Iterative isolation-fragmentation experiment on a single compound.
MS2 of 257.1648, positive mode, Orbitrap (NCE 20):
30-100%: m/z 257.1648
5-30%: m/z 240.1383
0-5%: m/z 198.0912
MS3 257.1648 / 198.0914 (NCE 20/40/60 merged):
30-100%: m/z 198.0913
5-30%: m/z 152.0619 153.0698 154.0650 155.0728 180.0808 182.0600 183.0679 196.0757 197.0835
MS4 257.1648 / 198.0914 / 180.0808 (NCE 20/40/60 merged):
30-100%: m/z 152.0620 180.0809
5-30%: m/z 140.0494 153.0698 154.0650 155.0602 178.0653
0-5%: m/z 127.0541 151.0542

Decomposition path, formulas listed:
C16H21N2O+, minus C3H9N gives C13H12NO+, minus H2O gives C13H10N+
{"adduct": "[M+H]+", "formula": "C16H20N2O", "class": "Organoheterocyclic compounds > Phenanthrolines", "np_class": "Alkaloids / Pseudoalkaloids", "smiles": "CC1=CC2Cc3[nH]c(=O)ccc3C3(C1)NCCCC23", "name": "huperzine b"}
